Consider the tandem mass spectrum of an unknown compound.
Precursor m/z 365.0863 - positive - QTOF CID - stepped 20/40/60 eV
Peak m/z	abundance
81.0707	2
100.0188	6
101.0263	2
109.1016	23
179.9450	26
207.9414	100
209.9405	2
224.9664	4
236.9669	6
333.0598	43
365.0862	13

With [M+H]+ as the ion type, we get M = 365.0863 - 1.0073 = 364.0790.
Elemental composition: C17H21BrN2O2, +1.1 ppm, RDBE 8.
Breaking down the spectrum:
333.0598 C16H18BrN2O+, loss of methanol (CH4O)
236.9669 C9H6BrN2O+, loss of C8H16O
224.9664 C8H6BrN2O+, loss of C9H16O
207.9414 C8H3BrNO+, loss of C9H19NO
179.9450 C7H3BrN+, loss of C10H19NO2
109.1016 C8H13+, loss of C9H9BrN2O2
100.0188 C7H2N+, loss of C10H20BrNO2
Structure: CCCC1(COC)CCCN1C(=O)c1cccc(C#N)c1Br (C17H21BrN2O2).
